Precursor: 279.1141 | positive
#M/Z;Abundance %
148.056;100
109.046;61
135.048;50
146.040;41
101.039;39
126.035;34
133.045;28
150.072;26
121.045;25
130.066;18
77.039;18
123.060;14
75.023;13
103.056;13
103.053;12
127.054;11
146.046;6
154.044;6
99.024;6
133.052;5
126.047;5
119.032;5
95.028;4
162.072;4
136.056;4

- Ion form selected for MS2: [M+H-NH3]+
- Formula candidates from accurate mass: C14H18FN3O3 (+0.5 ppm), C9H18F5N3O2 (+4.9 ppm), C12H18ClN7 (+7.3 ppm); 23 CHNOPSFCl formulas within 10 ppm
- MolecularFormula: C14H18FN3O3
- Write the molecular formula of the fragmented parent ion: C14H16FN2O3+
- How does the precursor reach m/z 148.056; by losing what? C5H9NO3
- Output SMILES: CC(C(=O)NC(N)=O)N1CCOC(c2ccc(F)cc2)C1
- Instrument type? Bruker timsTOF Pro 2
- CE: 60 eV
- Collision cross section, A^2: 163.0
